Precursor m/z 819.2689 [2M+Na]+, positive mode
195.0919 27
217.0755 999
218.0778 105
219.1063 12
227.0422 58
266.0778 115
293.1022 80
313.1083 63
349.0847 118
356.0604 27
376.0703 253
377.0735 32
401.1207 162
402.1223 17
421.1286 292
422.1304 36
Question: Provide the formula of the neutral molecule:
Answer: C20H19FN4O4
Question: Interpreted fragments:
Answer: 421.1286 C20H19FN4NaO4+; 376.0703 C18H12FN3NaO4+
Question: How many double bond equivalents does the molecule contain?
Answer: 13
Question: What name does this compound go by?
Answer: 5-({[5-(2,3-dihydro-1,4-benzodioxin-2-yl)-1,2,4-oxadiazol-3-yl]methyl}amino)-2-fluoro-N,N-dimethylbenzamide
Question: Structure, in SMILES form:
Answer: CN(C)C(=O)c1cc(NCc2noc(C3COc4ccccc4O3)n2)ccc1F
Question: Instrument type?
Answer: Bruker timsTOF Pro 2
Question: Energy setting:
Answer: 60 eV
Question: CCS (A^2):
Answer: 257.4
